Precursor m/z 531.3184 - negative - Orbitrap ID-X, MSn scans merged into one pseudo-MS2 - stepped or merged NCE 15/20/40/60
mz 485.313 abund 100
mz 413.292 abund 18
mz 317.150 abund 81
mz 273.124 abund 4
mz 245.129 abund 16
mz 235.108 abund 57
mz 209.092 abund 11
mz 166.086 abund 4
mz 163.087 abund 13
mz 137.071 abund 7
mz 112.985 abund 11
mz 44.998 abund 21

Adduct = [M+HCOO]-
Candidate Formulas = C27H42N4O4 (-0.8 ppm), C28H43FN4S (+2.0 ppm), C24H43FN4O5 (-3.2 ppm), C21H47ClN4O6 (+3.7 ppm); 44 CHNOPSFCl formulas within 5 ppm
Formula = C27H42N4O4
Groups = ester; amide; tertiary amine; piperidine; piperazine
Smiles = CCOC(=O)c1c(C)[nH]c(C(=O)N2CCC(CC(=O)N3CCN(C4CCCCC4)CC3)CC2)c1C
